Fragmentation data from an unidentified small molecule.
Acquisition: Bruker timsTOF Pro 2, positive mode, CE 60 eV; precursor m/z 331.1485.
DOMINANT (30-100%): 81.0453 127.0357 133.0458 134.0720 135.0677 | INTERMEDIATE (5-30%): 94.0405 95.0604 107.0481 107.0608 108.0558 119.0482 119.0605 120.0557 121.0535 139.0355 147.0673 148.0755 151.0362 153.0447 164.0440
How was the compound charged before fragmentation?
[M+H]+
What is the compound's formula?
C16H16F2N6
Best-matching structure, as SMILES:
Cn1nnc2c(N3CCCC(c4ccc(F)c(F)c4)C3)ncnc21
